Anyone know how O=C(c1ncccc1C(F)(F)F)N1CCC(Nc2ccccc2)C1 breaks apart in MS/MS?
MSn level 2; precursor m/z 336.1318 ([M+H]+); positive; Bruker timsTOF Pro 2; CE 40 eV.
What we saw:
strong (>30%): 146.022 [C6H3F3N+] 174.017 [C7H3F3NO+]
medium (5-30%): 118.066 106.066 270.084 [C15H10F2N3+] 203.043 [C8H6F3N2O+]
weak (<5%): 146.097 134.085 94.066 [C6H8N+] 70.065 [C4H8N+] 243.074 [C11H10F3N2O+] 248.081 148.038 [C6H5F3N+] 290.091 [C15H11F3N3+] 183.056
CCS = 169.6
